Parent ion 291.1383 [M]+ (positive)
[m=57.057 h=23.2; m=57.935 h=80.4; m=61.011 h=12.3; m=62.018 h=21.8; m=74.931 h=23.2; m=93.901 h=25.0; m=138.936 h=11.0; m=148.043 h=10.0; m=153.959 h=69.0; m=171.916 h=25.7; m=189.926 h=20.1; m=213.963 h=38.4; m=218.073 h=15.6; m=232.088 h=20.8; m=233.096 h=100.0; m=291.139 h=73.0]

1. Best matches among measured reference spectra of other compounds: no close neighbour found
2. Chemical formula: C15H18FN3O2
3. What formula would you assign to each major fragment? 232.088 C12H11FN3O+; 218.073 C11H9FN3O+; 57.057 C3H7N+
4. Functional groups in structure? lactam; aniline nitrogen; benzene ring; morpholine; aryl fluoride
5. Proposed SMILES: N1=C(c2ccc(N3CCOCC3)c(F)c2)C(C)CC(=O)N1
6. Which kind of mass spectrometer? Orbitrap ID-X, MSn scans merged into one pseudo-MS2
7. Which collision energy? merged NCE 20/40/45/60
